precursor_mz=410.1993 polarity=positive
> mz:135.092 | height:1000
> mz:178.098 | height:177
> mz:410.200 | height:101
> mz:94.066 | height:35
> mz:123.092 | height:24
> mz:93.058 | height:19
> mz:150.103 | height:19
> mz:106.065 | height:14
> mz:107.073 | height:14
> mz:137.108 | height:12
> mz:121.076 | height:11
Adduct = [M+H]+
Formula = C22H24FN5O2
Fragments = 178.098 C9H12N3O+; 135.092 C8H11N2+; 94.066 C6H8N+
Smiles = CN(C)c1ccc(CNC(=O)C2CCOC2c2cnn(-c3ccccc3F)c2)cn1
Instrument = Bruker timsTOF Pro 2
Collision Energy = 40 eV
Ccs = 191.4
